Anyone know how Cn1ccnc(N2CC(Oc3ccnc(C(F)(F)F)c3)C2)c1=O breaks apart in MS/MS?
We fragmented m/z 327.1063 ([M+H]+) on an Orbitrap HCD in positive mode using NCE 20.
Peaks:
strong (>30%): 327.107 [C14H14F3N4O2+]
medium (5-30%): 164.082 [C8H10N3O+] 138.066 [C6H8N3O+]
